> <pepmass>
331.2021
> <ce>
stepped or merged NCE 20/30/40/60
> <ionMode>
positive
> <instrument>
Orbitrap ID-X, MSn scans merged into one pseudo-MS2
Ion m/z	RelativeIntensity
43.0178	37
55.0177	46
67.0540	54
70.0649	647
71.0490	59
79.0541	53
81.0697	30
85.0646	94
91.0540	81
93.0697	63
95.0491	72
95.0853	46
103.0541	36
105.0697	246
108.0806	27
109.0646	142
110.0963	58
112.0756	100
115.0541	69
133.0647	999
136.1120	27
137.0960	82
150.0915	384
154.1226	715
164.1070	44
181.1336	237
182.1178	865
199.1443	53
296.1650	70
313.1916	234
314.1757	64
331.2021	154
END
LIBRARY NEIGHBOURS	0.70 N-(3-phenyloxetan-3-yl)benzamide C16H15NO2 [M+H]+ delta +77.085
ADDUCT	[M+H]+
NEUTRAL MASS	330.1943
CANDIDATE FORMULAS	C14H29F3N2OS (-1.3 ppm), C19H26N2O3 (+1.5 ppm), C9H24F2N8O3 (+2.7 ppm), C17H31O4P (-3.6 ppm), C14H27ClN6O (+4.0 ppm); 15 CHNOPSFCl formulas within 5 ppm
FORMULA	C19H26N2O3
FRAGMENTS	313.1916 C19H25N2O2+, 182.1178 C10H16NO2+, 181.1336 C10H17N2O+, 154.1226 C9H16NO+, 150.0915 C9H12NO+, 133.0647 C9H9O+, 105.0697 C8H9+, 70.0649 C4H8N+
SMILES	c1cccc2c1CC(O)C2NC(=O)C1(N)C2CCCOC2C1(C)C
